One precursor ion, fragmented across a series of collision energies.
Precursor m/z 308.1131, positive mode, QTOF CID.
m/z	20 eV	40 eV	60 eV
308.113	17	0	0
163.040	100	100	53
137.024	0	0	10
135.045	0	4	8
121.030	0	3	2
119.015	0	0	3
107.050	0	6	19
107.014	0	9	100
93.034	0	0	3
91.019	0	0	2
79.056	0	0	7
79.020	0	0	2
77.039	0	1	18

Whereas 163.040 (C9H7O3+) is the most intense fragment under gentle conditions, 107.014 (C6H3O2+) prevails under harsh ones.
What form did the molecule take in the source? [M+H]+
What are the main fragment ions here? 163.040 C9H7O3+, 107.050 C7H7O+, 107.014 C6H3O2+, 77.039 C6H5+
Write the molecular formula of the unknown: C15H17NO6
What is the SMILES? O=C(O)CC1CN(C(=O)c2cccc3c2OCCO3)CCO1
